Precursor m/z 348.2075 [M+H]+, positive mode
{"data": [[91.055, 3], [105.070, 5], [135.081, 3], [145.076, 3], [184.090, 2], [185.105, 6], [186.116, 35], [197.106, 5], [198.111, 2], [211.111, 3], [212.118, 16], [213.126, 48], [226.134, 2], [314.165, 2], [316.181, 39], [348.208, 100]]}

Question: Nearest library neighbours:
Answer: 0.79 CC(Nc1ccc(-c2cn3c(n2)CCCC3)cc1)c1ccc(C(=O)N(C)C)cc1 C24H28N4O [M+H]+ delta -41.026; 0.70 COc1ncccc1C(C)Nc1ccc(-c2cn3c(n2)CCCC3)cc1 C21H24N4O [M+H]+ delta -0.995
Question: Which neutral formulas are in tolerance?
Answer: C22H25N3O (+1.3 ppm), C10H28F2N7O2P (-2.3 ppm), C21H30ClNO (-3.9 ppm); 27 CHNOPSFCl formulas within 10 ppm
Question: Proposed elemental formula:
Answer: C22H25N3O
Question: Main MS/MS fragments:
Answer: 316.181 C21H22N3+; 212.118 C13H14N3+; 197.106 C13H13N2+; 186.116 C12H14N2+; 105.070 C8H9+
Question: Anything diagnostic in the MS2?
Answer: 91.055 = benzyl/tropylium
Question: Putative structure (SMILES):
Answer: c1(-c2cn3c(n2)CCCC3)cccc(NCc2ccc(COC)cc2)c1
Question: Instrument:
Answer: Bruker timsTOF Pro 2
Question: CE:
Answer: 20/40/60 eV combined
Question: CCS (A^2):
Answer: 181.6
